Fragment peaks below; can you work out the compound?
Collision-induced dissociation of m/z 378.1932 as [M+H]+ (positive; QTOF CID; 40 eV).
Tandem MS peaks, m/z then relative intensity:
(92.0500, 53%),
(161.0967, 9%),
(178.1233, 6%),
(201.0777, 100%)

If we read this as [M+H]+, the neutral should be 378.1932 - 1.0073 = 377.1859 Da.
Mass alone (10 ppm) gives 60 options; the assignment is C21H23N5O2, error +2.0 ppm, RDBE 13.
Diagnostic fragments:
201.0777 C10H9N4O+, loss of C11H15NO
178.1233 C11H16NO+, loss of C10H8N4O
161.0967 C11H13O+, loss of C10H11N5O
92.0500 C6H6N+, loss of C15H18N4O2
Confirmed: COc1ccc(C2CCN(C(=O)Nc3ccnn3Cc3ccccn3)C2)cc1 (C21H23N5O2).
